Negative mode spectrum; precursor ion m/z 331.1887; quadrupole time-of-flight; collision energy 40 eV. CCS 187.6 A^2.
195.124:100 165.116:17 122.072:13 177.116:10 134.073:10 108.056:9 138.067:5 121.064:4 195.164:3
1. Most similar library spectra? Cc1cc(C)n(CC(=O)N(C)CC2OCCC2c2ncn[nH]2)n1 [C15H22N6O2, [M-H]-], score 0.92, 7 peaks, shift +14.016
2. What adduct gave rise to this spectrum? [M-H]-
3. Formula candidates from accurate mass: C16H24N6O2 (-0.3 ppm), C13H25FN6O3 (-3.7 ppm), C15H28F4O3 (-4.5 ppm), C18H33ClOS (+5.8 ppm), C20H28O4 (-8.4 ppm); 24 CHNOPSFCl formulas within 10 ppm
4. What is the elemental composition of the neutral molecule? C16H24N6O2
5. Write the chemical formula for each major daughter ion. 195.124 C9H15N4O-; 165.116 C8H13N4-; 122.072 C6H8N3-
6. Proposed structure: Cc1n[nH]c(C2CCOC2CN(C)C(=O)Cc2cn(C)nc2C)n1
